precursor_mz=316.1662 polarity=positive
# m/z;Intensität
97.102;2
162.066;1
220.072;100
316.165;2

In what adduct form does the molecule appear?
[M+H]+
Formula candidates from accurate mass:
C10H27ClN5O2P (-0.5 ppm), C17H21N3O3 (+2.0 ppm), C10H18FN9O2 (+6.9 ppm); 34 CHNOPSFCl formulas within 10 ppm
Write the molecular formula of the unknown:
C17H21N3O3
Precursor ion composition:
C17H22N3O3+
Annotate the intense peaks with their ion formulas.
220.072 C10H10N3O3+
Structure, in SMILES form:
CC1CCCC(OCC(=O)Nc2cccc(-c3nnco3)c2)C1
Which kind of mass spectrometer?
Bruker timsTOF Pro 2
Energy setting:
20 eV
Collision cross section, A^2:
173.5
